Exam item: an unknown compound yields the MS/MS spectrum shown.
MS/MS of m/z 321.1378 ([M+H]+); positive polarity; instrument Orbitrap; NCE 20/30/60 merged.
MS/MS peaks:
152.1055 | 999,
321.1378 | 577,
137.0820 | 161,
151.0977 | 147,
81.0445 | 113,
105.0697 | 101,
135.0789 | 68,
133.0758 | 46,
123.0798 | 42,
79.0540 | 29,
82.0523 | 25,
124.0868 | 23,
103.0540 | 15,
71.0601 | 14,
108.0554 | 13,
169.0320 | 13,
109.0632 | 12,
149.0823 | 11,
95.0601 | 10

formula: C15H20N4O2S
smiles: Cc1ccc(S(=O)(=O)NCc2ccnc(N(C)C)n2)cc1C
